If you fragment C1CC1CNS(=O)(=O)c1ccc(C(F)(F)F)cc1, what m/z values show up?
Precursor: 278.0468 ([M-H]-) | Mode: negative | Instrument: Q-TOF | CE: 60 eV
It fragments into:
s (over 30%): 145.0265. m (5 to 30%): 63.9619	154.0651	126.0354	64.9698	143.9845. w (up to 5%): 161.0196	161.0236	75.0232	102.0353	160.0366	125.0224	116.0517	163.9886.
CCS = 156.1
